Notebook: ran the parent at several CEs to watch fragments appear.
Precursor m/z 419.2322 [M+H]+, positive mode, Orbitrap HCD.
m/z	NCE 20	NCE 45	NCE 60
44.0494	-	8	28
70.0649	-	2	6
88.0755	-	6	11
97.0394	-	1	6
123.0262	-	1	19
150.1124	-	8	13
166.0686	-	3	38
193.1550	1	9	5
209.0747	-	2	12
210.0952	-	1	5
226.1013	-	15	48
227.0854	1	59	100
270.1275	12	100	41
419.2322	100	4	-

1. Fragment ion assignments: 270.1275 C12H20N3O2S+; 226.1013 C10H16N3OS+; 209.0747 C10H13N2OS+; 166.0686 C9H12NS+; 150.1124 C6H16NO3+; 123.0262 C7H7S+; 88.0755 C4H10NO+; 44.0494 C2H6N+
2. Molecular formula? C18H34N4O5S
3. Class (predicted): Organoheterocyclic compounds / Biotin and derivatives
4. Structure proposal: NCCOCCOCCOCCNC(=O)CCCCC1SCC2NC(=O)NC21
5. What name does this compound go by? Biotin-PEG3-Amine
